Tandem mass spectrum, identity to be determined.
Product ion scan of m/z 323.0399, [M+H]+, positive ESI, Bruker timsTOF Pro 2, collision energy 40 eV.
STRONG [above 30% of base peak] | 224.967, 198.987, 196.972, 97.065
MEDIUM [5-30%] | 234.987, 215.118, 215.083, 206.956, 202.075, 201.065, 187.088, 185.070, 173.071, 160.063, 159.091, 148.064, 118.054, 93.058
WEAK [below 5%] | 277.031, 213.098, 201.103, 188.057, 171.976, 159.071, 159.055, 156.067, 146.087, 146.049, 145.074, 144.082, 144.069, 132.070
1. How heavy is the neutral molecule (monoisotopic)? 322.0317
2. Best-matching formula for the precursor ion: C14H16BrN2O2+
3. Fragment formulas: 224.967 C8H6BrN2O+; 196.972 C7H6BrN2+; 97.065 C6H9O+
4. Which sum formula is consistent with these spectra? C14H15BrN2O2
5. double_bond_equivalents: 8
6. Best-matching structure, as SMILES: CCC1CC1C(=O)N1CC(=O)Nc2cc(Br)ccc21
